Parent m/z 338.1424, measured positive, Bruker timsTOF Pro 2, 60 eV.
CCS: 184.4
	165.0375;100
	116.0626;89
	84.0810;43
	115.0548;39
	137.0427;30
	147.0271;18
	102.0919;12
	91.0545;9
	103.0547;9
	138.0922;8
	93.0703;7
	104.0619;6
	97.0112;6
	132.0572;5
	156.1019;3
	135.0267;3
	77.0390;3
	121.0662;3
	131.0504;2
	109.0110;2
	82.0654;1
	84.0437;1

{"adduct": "[M+H]+", "formula": "C17H23NO4S", "precursor_ion": "C17H24NO4S+", "fragments": "165.0375 C9H9OS+, 137.0427 C8H9S+, 116.0626 C9H8+, 115.0548 C9H7+, 84.0810 C5H10N+", "smiles": "S(=O)(=O)(CCC(=O)N1CCC(O)CC1)c1ccc2c(c1)CCC2"}
